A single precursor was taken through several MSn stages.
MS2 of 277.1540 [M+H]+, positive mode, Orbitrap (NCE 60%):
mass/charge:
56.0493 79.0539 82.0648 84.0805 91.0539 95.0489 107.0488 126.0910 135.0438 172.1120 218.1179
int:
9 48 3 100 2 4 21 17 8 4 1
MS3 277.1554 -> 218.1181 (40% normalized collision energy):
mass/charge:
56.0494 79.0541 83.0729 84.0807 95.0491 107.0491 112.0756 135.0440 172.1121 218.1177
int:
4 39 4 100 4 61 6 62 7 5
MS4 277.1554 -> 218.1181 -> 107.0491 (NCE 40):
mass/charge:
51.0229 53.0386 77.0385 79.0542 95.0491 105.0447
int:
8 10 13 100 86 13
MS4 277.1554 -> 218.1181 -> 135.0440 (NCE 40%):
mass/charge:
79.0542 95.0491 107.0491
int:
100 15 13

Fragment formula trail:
C15H21N2O3+ -(C2H5NO)-> C13H16NO2+ -(C6H9NO)-> C7H7O+
C15H21N2O3+ -(C2H5NO)-> C13H16NO2+ -(C5H9N)-> C8H7O2+
Question: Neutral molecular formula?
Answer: C15H20N2O3
Question: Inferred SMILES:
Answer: CC(=O)NC1CCCN(C(C(=O)O)c2ccccc2)C1
Question: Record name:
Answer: 2-(3-acetamidopiperidin-1-yl)-2-phenylacetic acid
